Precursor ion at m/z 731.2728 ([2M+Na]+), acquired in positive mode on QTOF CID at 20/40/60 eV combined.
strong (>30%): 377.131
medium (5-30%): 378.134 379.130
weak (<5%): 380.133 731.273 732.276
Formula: C17H23FN2O3S
